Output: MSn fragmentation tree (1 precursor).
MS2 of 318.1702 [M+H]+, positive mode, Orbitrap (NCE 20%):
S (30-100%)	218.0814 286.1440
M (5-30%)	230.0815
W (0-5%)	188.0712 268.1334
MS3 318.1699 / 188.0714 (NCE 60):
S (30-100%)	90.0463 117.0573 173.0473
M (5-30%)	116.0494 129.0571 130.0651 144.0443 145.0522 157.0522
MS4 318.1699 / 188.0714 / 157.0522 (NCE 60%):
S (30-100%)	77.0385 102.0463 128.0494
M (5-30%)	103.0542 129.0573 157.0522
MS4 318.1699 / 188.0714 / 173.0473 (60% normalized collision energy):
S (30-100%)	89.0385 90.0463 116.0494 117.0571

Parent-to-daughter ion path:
C18H24NO4+, minus C7H14O2 gives C11H10NO2+, minus CH3O gives C10H7NO+
C18H24NO4+, minus C7H14O2 gives C11H10NO2+, minus CH3 gives C10H7NO2+
formula: C18H23NO4
class: Organoheterocyclic compounds / Furopyridines
np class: Alkaloids / Anthranilic acid alkaloids / Quinoline alkaloids
smiles: COc1c2c(nc3occc13)C(CC=C(C)C)(OC)C(O)CC2
name: Haplophyllidine
reported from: Haplophyllum acutifolium
